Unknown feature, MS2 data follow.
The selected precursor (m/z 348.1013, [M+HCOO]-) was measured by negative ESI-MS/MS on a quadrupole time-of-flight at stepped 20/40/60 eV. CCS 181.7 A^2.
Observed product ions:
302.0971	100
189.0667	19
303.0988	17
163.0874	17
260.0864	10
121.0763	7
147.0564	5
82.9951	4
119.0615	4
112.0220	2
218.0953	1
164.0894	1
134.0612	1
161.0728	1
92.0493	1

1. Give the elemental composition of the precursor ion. C16H18N3O4S-
2. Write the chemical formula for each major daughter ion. 302.0971 C15H16N3O2S-, 260.0864 C13H14N3OS-, 189.0667 C10H9N2O2-, 163.0874 C9H11N2O-, 121.0763 C7H9N2-
3. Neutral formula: C15H17N3O2S
4. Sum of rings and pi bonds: 9
5. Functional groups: amide, urea, benzene ring, thiophene
6. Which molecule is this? N-{3-[({[(thiophen-2-yl)methyl]carbamoyl}amino)methyl]phenyl}acetamide
7. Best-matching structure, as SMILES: N(Cc1cccc(NC(C)=O)c1)C(=O)NCc1cccs1
